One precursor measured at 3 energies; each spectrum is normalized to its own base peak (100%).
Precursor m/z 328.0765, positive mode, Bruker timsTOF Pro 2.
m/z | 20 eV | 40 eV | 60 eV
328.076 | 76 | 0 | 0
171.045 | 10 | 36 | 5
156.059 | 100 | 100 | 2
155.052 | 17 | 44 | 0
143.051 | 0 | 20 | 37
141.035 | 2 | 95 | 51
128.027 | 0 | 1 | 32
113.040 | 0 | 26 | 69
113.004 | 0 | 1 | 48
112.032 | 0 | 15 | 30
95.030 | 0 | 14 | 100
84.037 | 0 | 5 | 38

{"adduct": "[M+H]+", "fragments": "143.051 C7H8FO2+; 141.035 C7H6FO2+; 128.027 C4H6N3S+; 113.040 C6H6FO+; 95.030 C6H4F+", "formula": "C13H14FN3O4S", "smiles": "COc1cc(F)c(S(=O)(=O)N(C)c2cnccn2)cc1OC"}
